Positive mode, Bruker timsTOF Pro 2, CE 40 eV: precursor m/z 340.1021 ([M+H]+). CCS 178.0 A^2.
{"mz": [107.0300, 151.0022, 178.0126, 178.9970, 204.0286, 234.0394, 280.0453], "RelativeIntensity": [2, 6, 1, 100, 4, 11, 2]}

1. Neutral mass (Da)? 339.0941
2. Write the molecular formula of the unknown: C16H18FNO4S
3. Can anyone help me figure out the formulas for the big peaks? 234.0394 C12H9FNOS+; 178.9970 C9H4FOS+
4. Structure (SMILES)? COCCC(NC(=O)c1cc2cc(F)ccc2s1)C(=O)OCC
